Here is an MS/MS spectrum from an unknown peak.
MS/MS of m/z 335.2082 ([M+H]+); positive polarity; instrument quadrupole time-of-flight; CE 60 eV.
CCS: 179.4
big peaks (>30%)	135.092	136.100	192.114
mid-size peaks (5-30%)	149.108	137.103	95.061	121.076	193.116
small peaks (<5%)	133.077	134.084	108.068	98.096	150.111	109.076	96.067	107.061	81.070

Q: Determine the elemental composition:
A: C17H26N4O3
Q: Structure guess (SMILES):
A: Cc1cn2c(n1)C(CNC(=O)N1CC(C)CC(C(=O)O)C1)CCC2
